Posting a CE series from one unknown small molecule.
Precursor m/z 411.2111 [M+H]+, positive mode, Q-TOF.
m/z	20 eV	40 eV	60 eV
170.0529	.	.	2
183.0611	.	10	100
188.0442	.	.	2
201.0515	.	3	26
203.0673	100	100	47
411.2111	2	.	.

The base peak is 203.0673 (C13H9F2+) when the collision energy is low and 183.0611 (C13H8F+) when it is high.
What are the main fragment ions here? 203.0673 C13H9F2+, 201.0515 C13H7F2+, 183.0611 C13H8F+. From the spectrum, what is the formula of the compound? C22H24F2N6. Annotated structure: Fc1ccc(C(c2ccc(F)cc2)N2CCN(Cc3nnnn3C3CC3)CC2)cc1. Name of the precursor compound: 1-[bis(4-fluorophenyl)methyl]-4-[(1-cyclopropyl-1H-1,2,3,4-tetrazol-5-yl)methyl]piperazine.
